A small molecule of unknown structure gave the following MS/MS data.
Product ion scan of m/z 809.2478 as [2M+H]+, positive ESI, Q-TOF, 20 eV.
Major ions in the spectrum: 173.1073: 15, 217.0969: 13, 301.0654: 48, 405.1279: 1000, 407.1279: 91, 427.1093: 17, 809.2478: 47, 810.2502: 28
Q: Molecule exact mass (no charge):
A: 404.1195
Q: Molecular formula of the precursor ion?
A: C46H41N4O6S2+
Q: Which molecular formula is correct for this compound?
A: C23H20N2O3S
Q: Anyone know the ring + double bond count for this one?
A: 15
Q: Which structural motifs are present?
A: amide; lactam; benzene ring; thiophene
Q: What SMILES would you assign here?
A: O=C1CC(c2ccccc2)N(C(=O)c2cc3c(s2)-c2ccccc2OC3)CCN1
